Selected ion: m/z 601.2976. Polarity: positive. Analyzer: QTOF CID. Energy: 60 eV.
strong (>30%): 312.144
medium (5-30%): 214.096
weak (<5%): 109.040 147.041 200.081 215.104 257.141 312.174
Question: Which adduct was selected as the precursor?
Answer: [2M+Na]+
Question: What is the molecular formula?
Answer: C14H19N5O2
Question: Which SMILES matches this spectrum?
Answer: Cc1c[nH]nc1C(=O)NC1CCCC1Oc1cnn(C)c1
